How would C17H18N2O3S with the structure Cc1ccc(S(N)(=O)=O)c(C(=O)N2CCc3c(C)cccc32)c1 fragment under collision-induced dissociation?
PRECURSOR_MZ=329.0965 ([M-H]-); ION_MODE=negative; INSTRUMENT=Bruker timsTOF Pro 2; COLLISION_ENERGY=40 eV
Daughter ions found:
61.971 49 NOS-
63.963 27 O2S-
77.966 101 NO2S-
78.974 173 HNO2S-
79.982 948 H2NO2S-
104.051 490 C7H6N-
106.043 67
130.066 999 C9H8N-
132.082 881 C9H10N-
158.060 26 C10H8NO-
169.020 621 C7H7NO2S-
263.119 70
265.135 100
266.117 85
329.098 831 C17H17N2O3S-
CCS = 184.5
